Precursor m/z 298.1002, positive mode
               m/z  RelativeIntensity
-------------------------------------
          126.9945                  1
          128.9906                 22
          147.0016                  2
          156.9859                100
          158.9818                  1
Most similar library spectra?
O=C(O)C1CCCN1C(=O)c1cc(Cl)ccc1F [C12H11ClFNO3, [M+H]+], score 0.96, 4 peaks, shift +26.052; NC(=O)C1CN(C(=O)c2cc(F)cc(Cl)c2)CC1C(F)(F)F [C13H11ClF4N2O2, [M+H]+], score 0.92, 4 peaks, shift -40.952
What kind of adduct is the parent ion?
[M+H]+
Anyone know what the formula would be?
C15H17ClFNO2
Main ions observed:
156.9859 C7H3ClFO+; 128.9906 C6H3ClF+
Structure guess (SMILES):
O=C(c1cc(Cl)ccc1F)N1CCC(C2(O)CC2)CC1
Compound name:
1-[1-(5-chloro-2-fluorobenzoyl)piperidin-4-yl]cyclopropan-1-ol
Instrument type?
Bruker timsTOF Pro 2
Which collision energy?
40 eV
CCS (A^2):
166.8
